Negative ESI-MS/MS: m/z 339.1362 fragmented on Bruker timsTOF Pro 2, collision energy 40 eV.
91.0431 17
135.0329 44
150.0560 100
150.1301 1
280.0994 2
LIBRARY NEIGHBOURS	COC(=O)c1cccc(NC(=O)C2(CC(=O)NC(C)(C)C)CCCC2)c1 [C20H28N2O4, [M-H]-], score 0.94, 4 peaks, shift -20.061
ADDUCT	[M-H]-
CANDIDATE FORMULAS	C19H20N2O4 (+3.4 ppm), C16H30ClFS2 (-7.9 ppm), C16H22ClFN4O (-9.2 ppm); 62 CHNOPSFCl formulas within 10 ppm
FORMULA	C19H20N2O4
FRAGMENTS	150.0560 C8H8NO2-, 135.0329 C7H5NO2-, 91.0431 C6H5N-
SMILES	COC(=O)c1ccc(NC(=O)CC(NC(C)=O)c2ccccc2)cc1
NAME	methyl 4-(3-acetamido-3-phenylpropanamido)benzoate
